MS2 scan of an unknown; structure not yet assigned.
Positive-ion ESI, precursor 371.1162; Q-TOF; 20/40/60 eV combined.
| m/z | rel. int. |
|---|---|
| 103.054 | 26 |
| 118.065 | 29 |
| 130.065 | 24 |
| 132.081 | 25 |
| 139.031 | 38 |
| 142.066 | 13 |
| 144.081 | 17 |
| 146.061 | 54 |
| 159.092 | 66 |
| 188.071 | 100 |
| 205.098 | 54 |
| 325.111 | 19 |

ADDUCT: [M+H]+
NEUTRAL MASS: 370.1084
PRECURSOR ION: C20H20ClN2O3+
FRAGMENTS: 205.098 C11H13N2O2+, 188.071 C11H10NO2+, 159.092 C10H11N2+, 146.061 C9H8NO+, 139.031 C8H8Cl+, 132.081 C9H10N+, 118.065 C8H8N+, 103.054 C8H7+
DIAGNOSTIC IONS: 159.092 = tryptophan immonium, 130.065 = indolylmethyl (quinolinium)
FORMULA: C20H19ClN2O3
RDBE: 12
GROUPS: carboxylic acid; amide; benzene ring; indole; aryl chloride
SMILES: O=C(CCc1ccccc1Cl)NC(Cc1c[nH]c2ccccc12)C(=O)O
